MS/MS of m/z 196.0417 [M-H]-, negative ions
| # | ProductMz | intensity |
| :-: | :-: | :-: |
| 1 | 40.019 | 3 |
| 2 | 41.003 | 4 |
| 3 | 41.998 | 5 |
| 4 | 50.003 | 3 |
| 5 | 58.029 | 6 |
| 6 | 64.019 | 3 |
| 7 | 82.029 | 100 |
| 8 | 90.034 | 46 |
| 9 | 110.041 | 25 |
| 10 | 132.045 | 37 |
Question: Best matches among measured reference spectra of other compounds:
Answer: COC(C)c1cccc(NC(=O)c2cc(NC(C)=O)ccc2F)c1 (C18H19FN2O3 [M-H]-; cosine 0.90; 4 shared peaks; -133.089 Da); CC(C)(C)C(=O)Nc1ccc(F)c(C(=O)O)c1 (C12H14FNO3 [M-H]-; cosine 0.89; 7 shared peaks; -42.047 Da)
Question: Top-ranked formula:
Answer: C9H8FNO3
Question: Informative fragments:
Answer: 41.998 = cyanate
Question: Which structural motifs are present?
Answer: carboxylic acid, amide, benzene ring, aryl fluoride
Question: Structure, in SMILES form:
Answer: Fc1ccc(NC(C)=O)cc1C(=O)O
Question: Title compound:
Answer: 5-acetamido-2-fluorobenzoic acid
Question: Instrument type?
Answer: Orbitrap ID-X
Question: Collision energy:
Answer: NCE 60
